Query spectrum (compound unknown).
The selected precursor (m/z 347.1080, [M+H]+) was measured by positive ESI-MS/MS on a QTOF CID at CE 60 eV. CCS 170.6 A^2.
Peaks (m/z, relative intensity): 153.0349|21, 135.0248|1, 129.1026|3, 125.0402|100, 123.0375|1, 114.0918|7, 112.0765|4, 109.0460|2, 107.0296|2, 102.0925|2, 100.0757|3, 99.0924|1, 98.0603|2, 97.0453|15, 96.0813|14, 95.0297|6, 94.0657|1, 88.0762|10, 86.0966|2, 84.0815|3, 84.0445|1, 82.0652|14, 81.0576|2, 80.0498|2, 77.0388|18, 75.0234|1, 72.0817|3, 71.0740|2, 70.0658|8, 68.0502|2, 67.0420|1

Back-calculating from [M+H]+, 347.1080 - 1.0073 yields a neutral mass of 346.1007 Da.
Formula: C14H19FN2O5S, +2.5 ppm, RDBE 6 (one of 95 candidates at 10 ppm).
Reading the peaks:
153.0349 C8H6FO2+, loss of C6H14N2O3S
125.0402 C7H6FO+, loss of C7H14N2O4S
97.0453 C6H6F+, loss of C8H14N2O5S
96.0813 C6H10N+, loss of C8H10FNO5S
77.0388 C6H5+, loss of C8H15FN2O5S; phenyl
Putative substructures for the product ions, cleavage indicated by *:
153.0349 *c1cc(C(=O)O)cc(F)c1C
Confirmed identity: 3-fluoro-4-methyl-5-{[(4-methylmorpholin-2-yl)methyl]sulfamoyl}benzoic acid, C14H19FN2O5S, c1(F)cc(C(=O)O)cc(S(=O)(=O)NCC2CN(C)CCO2)c1C
Alternative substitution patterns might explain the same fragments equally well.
